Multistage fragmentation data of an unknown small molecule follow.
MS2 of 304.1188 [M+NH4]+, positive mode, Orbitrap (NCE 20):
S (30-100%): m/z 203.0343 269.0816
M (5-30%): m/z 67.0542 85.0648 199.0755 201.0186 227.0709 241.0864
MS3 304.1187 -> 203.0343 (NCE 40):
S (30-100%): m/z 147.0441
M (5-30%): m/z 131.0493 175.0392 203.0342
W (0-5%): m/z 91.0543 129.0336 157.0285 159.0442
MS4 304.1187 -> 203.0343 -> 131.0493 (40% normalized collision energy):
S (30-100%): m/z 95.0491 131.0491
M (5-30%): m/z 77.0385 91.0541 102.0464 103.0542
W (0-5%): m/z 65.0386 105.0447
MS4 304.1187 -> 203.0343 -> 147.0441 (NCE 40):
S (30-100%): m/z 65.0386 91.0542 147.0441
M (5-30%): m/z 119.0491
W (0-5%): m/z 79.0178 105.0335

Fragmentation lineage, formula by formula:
C16H18NO5+ -(C5H11NO)-> C11H7O4+ -(C2O2)-> C9H7O2+
1. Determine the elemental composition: C16H14O5
2. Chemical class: Furanocoumarins
3. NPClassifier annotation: Shikimates and Phenylpropanoids > Coumarins
4. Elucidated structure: CC1(C)OC1COc1c2occc2cc2ccc(=O)oc12
5. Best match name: Heraclenin
6. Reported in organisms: Prangos uloptera, Ammi majus, Stauranthus perforatus, Phebalium filifolium and 14 more
